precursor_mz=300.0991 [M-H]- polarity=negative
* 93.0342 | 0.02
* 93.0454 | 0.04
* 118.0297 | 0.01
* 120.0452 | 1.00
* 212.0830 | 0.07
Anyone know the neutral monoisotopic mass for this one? 301.1063
Formulas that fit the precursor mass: C15H15N3O4 (+0.4 ppm), C10H18F3N3O2S (-2.7 ppm), C10H16ClN7O2 (+3.2 ppm), C8H12F5N7 (-3.5 ppm), C16H11N7 (-4.0 ppm); 20 CHNOPSFCl formulas within 5 ppm
Elemental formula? C15H15N3O4
Output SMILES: C(NC(=O)c1cc(C)ncn1)(C(=O)O)c1ccc(OC)cc1
Instrument: Orbitrap ID-X
Energy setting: NCE 60%
